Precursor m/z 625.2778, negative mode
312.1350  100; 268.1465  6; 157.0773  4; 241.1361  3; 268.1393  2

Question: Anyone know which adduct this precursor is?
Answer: [2M-H]-
Question: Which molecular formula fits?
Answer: C17H19N3O3
Question: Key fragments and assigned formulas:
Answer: 312.1350 C17H18N3O3-, 268.1465 C16H18N3O-, 157.0773 C10H9N2-
Question: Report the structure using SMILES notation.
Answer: Cc1ccccc1-n1cc(C(=O)NC(C)(C(=O)O)C2CC2)cn1
Question: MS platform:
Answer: Bruker timsTOF Pro 2
Question: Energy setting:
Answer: 40 eV
Question: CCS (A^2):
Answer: 251.8
